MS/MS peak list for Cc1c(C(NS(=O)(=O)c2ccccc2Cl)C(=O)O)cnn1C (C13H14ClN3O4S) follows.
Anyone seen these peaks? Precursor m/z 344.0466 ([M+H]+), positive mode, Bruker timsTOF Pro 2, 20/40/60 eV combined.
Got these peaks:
mid-size peaks (5–30 %) at m/z 125.0717 [C6H9N2O+] / 110.0717 [C5H8N3+] / 108.0683 [C6H8N2+] / 107.0613 [C6H7N2+] / 111.0003 [C6H4Cl+] / 80.0502 [C5H6N+] / 82.0659 / 93.0454 [C5H5N2+].
big peaks (> 30 %) at m/z 344.0471 [C13H15ClN3O4S+] / 153.0663 [C7H9N2O2+] / 97.0765 [C5H9N2+] / 124.0873 [C6H10N3+].
